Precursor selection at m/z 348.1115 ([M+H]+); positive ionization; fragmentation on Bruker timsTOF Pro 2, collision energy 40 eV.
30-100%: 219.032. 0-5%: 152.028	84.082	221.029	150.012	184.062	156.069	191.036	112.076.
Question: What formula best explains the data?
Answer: C17H18ClN3O3
Question: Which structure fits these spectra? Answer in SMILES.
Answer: Cc1c(C(=O)N2CCCC(C(=O)O)C2)cnn1-c1cccc(Cl)c1
